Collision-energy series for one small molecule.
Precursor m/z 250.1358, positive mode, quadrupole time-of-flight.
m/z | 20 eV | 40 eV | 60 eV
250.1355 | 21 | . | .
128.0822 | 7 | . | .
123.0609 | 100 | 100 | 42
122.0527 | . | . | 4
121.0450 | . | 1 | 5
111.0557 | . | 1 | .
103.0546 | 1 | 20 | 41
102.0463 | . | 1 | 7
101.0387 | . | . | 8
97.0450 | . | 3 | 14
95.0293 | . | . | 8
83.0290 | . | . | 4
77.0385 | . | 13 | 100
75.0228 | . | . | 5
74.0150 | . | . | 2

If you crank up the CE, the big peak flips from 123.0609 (C8H8F+) to 77.0385 (C6H5+).
Fragmented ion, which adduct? [M+H]+
Interpreted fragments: 123.0609 C8H8F+, 103.0546 C8H7+, 97.0450 C6H6F+, 77.0385 C6H5+
Proposed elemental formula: C13H16FN3O
Best-matching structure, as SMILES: Cc1ccc(CNc2nnc(C(C)C)o2)cc1F
